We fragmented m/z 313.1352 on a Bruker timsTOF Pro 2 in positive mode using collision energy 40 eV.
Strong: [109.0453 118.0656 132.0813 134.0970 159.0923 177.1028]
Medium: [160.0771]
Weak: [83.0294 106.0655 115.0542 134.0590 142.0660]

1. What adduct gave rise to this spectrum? [M+H]+
2. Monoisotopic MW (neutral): 312.1274
3. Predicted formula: C18H17FN2O2
4. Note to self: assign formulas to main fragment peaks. 177.1028 C10H13N2O+; 134.0970 C9H12N+; 132.0813 C9H10N+; 118.0656 C8H8N+; 109.0453 C7H6F+
5. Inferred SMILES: CC1CN(C(=O)Cc2ccc(F)cc2)c2ccccc2C(=O)N1
6. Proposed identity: 1-[2-(4-fluorophenyl)acetyl]-3-methyl-2,3,4,5-tetrahydro-1H-1,4-benzodiazepin-5-one
